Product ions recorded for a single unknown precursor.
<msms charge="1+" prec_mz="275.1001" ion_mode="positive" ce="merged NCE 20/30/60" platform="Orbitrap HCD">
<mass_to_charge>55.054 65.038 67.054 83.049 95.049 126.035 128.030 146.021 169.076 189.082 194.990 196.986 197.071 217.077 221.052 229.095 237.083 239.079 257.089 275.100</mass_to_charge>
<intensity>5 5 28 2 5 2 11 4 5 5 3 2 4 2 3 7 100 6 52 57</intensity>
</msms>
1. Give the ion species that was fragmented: [M+H]+
2. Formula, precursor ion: C12H14F3N2O2+
3. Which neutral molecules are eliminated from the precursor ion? H2O (water) to 257.089
4. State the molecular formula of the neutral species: C12H13F3N2O2
5. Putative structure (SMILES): CC1CN(c2ncccc2C(F)(F)F)CC1C(=O)O
